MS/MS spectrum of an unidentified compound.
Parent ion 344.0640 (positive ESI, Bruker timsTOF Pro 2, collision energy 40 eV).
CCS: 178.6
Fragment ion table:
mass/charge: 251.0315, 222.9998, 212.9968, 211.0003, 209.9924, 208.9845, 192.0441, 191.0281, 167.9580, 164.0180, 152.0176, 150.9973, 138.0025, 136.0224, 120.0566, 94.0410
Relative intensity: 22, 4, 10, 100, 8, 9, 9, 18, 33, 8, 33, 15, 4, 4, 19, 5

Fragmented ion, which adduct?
[M+H]+
Formula:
C15H13N5OS2
Which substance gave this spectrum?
1-(2-{[4-oxo-3-(prop-2-en-1-yl)-3H,4H-thieno[3,2-d]pyrimidin-2-yl]sulfanyl}ethyl)-1H-pyrazole-4-carbonitrile
Any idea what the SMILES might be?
C=CCn1c(SCCn2cc(C#N)cn2)nc2ccsc2c1=O
